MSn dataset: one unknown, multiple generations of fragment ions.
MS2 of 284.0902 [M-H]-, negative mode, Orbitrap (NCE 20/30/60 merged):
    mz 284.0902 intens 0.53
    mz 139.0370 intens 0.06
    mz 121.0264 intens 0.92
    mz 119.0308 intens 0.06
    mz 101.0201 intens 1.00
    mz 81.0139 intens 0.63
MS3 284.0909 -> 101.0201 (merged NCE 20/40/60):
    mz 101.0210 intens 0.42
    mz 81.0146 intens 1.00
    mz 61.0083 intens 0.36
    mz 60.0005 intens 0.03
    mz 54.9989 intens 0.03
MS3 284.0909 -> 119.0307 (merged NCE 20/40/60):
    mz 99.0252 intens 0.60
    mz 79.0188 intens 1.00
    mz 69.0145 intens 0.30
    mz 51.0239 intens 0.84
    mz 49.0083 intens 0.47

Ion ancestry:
C14H13F3NO2- -(C9H10FNO2)-> C5H3F2-
FORMULA	C14H14F3NO2
SMILES	O=C(O)C12CN(Cc3ccccc3)CC1(C(F)(F)F)C2
NAME	3-Benzyl-5-(trifluoromethyl)-3-azabicyclo[3.1.0]hexane-1-carboxylic acid
